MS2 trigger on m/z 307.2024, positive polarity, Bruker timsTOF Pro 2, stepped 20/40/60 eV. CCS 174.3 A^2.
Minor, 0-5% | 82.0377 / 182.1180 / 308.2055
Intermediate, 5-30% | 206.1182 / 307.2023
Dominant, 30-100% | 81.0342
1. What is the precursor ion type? [M+H]+
2. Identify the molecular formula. C17H26N2O3
3. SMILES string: O=C(NCC1CCCO1)N(Cc1ccoc1)C1CCCCC1
